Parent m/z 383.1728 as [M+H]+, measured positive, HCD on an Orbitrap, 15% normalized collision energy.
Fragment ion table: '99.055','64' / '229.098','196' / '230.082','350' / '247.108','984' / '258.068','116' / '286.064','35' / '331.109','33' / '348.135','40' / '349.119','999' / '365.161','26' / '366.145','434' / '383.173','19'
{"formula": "C20H22N4O4", "groups": "amide, benzene ring", "smiles": "NC(=O)c1ccccc1NC(=O)CCCCC(=O)Nc1ccccc1C(N)=O"}
